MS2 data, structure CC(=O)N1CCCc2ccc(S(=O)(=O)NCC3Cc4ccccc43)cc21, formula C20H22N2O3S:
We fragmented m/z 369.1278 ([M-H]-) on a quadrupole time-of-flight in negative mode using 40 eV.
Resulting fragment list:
major (above 30% of base peak): 211.055, 174.093 [C11H12NO-], 196.044 [C9H10NO2S-], 195.037 [C9H9NO2S-] | moderate (5-30%): 238.055 [C11H12NO3S-], 131.075 [C9H9N-], 327.120 [C18H19N2O2S-], 132.081 [C9H10N-], 147.092, 236.146, 130.066 [C9H8N-], 253.066, 369.127 [C20H21N2O3S-] | minor (below 5%): 148.077 [C9H10NO-], 79.982 [H2NO2S-], 194.028 [C9H8NO2S-], 209.038 [C9H9N2O2S-]
CCS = 192.9
